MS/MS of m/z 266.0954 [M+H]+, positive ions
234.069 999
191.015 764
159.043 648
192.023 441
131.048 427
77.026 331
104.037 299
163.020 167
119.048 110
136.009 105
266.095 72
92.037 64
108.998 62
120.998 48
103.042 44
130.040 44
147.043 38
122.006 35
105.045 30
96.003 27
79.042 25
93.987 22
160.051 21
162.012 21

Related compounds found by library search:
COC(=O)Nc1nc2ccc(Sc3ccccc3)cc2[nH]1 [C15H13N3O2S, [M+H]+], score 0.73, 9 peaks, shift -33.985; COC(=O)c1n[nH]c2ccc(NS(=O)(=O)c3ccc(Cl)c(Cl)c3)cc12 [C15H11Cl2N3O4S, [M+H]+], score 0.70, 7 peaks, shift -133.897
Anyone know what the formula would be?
C12H15N3O2S
Fragmentation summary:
234.069 C11H12N3OS+; 192.023 C8H6N3OS+; 191.015 C8H5N3OS+; 159.043 C8H5N3O+; 131.048 C7H5N3+
Which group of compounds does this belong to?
Organoheterocyclic compounds > Benzimidazoles > 2-benzimidazolylcarbamic acid esters
Name:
albendazole
Translate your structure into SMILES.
CCCSc1ccc2nc(NC(=O)OC)[nH]c2c1
MS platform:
Orbitrap ID-X, MSn scans merged into one pseudo-MS2
Energy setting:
stepped or merged NCE 20/30/40/60
